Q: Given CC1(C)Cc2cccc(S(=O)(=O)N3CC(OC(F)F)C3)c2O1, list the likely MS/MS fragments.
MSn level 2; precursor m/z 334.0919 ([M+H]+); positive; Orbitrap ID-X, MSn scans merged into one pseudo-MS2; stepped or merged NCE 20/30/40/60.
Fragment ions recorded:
229.0530 = 100
91.0542 = 79 = C7H7+
119.0855 = 77 = C9H11+
211.0424 = 74 = C10H11O3S+
193.0318 = 69 = C10H9O2S+
131.0491 = 35 = C9H7O+
147.0803 = 33 = C10H11O+
146.0725 = 32 = C10H10O+
